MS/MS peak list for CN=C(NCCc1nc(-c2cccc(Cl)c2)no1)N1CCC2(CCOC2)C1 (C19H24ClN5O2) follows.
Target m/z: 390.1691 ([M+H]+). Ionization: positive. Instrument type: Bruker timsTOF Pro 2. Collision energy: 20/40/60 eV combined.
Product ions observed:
MZ = [69.0454, 111.0001, 126.0918, 128.1073, 165.0218, 167.1183, 179.0011, 184.1448, 192.0326, 359.1270, 390.1699]
h = [65, 52, 199, 272, 113, 270, 82, 49, 128, 157, 1000]
annotation = ["C3H5N2+", "C6H4Cl+", "C7H12NO+", "C7H14NO+", "C8H6ClN2+", "C9H15N2O+", "C8H4ClN2O+", "C9H18N3O+", "C9H7ClN3+", "C18H20ClN4O2+", "C19H25ClN5O2+"]
Collision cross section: 193.4
